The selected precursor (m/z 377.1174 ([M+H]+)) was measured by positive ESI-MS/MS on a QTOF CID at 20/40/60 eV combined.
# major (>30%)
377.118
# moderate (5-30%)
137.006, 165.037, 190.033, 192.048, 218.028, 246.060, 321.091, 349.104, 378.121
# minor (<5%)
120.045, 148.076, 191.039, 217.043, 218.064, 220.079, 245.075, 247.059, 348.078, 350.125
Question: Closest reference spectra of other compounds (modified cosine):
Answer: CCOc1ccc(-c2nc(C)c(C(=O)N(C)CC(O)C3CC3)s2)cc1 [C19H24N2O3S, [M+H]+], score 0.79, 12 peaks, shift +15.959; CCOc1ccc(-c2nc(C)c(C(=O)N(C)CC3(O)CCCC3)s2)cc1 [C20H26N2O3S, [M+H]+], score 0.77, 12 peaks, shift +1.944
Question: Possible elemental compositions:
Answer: C11H20N8O3S2 (+0.4 ppm), C18H20N2O5S (+2.2 ppm), C11H25N2O8PS (+8.5 ppm), C10H18F6N2O6 (+8.6 ppm), C15H21ClF4O4 (+9.8 ppm); 135 CHNOPSFCl formulas within 10 ppm
Question: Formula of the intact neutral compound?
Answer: C18H20N2O5S
Question: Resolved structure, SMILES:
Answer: CCOc1ccc(-c2nc(C)c(C(=O)N3CCOC(C(=O)O)C3)s2)cc1
